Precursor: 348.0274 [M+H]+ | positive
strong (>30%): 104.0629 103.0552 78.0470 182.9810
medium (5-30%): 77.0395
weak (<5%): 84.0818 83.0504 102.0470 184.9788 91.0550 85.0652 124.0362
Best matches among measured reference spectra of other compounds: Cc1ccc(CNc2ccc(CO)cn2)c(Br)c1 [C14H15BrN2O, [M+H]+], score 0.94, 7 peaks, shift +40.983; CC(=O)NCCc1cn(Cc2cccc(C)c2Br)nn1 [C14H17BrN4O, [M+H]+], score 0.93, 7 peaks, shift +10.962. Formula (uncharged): C13H18BrNO3S. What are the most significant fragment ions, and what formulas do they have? 182.9810 C8H8Br+; 104.0629 C8H8+; 103.0552 C8H7+. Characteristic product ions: 77.0395 = phenyl. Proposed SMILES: Cc1cc(S(=O)(=O)NCC2CCCO2)c(C)cc1Br. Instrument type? Bruker timsTOF Pro 2. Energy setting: 60 eV. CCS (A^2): 169.1.
